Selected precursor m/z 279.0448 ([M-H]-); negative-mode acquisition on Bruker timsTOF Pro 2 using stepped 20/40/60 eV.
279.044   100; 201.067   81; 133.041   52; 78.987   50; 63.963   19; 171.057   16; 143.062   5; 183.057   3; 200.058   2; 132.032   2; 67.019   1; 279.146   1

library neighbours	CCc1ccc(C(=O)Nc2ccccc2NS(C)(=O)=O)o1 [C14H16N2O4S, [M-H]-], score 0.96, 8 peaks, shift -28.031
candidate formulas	C12H12N2O4S (+1.1 ppm), C9H16ClF3O2S (+3.3 ppm), C8H5F5N6 (+8.9 ppm); 51 CHNOPSFCl formulas within 10 ppm
formula	C12H12N2O4S
groups	amide; aniline nitrogen; sulfonamide; benzene ring; furan
name	N-(2-methanesulfonamidophenyl)furan-2-carboxamide
smiles	CS(=O)(=O)Nc1ccccc1NC(=O)c1ccco1
